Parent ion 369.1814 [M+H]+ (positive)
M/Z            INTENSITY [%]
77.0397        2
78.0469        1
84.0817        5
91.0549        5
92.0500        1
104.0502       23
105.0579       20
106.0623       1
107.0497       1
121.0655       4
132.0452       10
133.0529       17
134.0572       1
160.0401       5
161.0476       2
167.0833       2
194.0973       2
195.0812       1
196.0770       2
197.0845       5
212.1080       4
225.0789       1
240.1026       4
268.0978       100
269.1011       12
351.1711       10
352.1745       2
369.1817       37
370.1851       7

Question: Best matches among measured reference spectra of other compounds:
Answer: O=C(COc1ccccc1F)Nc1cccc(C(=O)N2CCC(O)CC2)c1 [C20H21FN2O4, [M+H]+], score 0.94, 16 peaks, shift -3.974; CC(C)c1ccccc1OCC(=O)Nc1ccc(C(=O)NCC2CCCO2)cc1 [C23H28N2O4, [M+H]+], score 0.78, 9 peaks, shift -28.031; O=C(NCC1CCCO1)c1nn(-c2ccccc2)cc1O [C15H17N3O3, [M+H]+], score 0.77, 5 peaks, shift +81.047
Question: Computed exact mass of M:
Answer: 368.1736
Question: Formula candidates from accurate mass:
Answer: C21H24N2O4 (+1.4 ppm), C13H25F5N2O4 (+1.8 ppm), C15H29ClN2O6 (+7.4 ppm), C18H34Cl2OS (+9.2 ppm); 71 CHNOPSFCl formulas within 10 ppm
Question: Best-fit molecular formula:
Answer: C21H24N2O4
Question: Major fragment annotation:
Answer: 351.1711 C21H23N2O3+; 268.0978 C16H14NO3+; 133.0529 C8H7NO+; 132.0452 C8H6NO+; 105.0579 C7H7N+; 104.0502 C7H6N+; 91.0549 C7H7+; 84.0817 C5H10N+
Question: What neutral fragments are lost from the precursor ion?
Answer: H2O (water) to 351.1711
Question: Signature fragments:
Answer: 84.0817 = tetrahydropyridinium (piperidine type)
Question: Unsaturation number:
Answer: 11
Question: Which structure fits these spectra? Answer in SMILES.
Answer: Cc1cccc(OCC(=O)Nc2cccc(C(=O)N3CCCC(O)C3)c2)c1
Question: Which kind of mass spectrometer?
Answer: Bruker timsTOF Pro 2
Question: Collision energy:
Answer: stepped 20/40/60 eV
Question: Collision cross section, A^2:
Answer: 197.8
